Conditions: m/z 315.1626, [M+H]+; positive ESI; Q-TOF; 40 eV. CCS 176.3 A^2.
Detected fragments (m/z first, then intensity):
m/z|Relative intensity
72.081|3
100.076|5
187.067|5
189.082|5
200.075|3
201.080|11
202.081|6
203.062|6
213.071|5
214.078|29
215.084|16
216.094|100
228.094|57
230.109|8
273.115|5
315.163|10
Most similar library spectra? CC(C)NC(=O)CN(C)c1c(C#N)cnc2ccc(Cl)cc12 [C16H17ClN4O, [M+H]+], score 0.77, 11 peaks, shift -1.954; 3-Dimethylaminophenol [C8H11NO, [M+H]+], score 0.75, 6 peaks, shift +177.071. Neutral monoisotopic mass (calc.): 314.1543. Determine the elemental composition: C17H19FN4O. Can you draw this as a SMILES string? Cc1cc(F)cc2c(N(C)CC(=O)NC(C)C)c(C#N)cnc12.
